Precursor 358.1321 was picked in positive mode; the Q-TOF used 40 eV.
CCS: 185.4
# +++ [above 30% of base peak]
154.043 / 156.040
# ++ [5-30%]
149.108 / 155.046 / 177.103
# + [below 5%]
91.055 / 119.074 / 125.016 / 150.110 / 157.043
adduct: [M+H]+
formula: C19H20ClN3O2
groups: amide; lactam; aniline nitrogen; benzene ring; aryl chloride
smiles: CC1(C)C(=O)Nc2ccccc2N1C(=O)CNc1cc(Cl)ccc1C
